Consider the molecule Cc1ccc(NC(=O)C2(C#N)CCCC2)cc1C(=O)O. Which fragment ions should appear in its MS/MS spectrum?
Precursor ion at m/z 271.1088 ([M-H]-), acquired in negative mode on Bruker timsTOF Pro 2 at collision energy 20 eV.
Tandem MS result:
{"mz": 176.035, "int": 100}
{"mz": 132.046, "int": 25}
{"mz": 227.119, "int": 13}
{"mz": 271.109, "int": 8}
{"mz": 94.066, "int": 4}
CCS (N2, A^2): 167.6
